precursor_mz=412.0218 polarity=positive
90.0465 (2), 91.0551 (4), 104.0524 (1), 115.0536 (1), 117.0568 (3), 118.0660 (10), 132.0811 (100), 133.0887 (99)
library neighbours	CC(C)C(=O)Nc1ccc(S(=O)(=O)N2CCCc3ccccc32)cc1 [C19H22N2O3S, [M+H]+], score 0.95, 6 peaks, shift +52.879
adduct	[M+H]+
formula	C17H18BrNO4S
precursor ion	C17H19BrNO4S+
fragments	133.0887 C9H11N+; 132.0811 C9H10N+; 118.0660 C8H8N+
smiles	COc1cc(Br)c(OC)cc1S(=O)(=O)N1CCCc2ccccc21
name	1-(4-bromo-2,5-dimethoxybenzenesulfonyl)-1,2,3,4-tetrahydroquinoline
instrument	Bruker timsTOF Pro 2
collision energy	60 eV
ccs	179.4
